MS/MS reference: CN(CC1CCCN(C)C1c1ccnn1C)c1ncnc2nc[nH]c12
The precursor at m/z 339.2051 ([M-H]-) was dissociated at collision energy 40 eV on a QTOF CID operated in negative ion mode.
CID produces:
strong (>30%): 148.063 257.153 339.206
medium (5-30%): 132.044 133.040 146.048 147.054 161.071
weak (<5%): 117.019 118.028 160.063 188.094
